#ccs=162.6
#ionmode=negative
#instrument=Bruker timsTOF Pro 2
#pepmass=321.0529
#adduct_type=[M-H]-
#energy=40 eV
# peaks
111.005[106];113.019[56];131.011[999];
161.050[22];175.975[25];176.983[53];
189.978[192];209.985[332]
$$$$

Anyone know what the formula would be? C12H13F3N2O3S. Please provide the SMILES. c1(F)c(S(=O)(=O)NC2CCCCNC2=O)ccc(F)c1F.
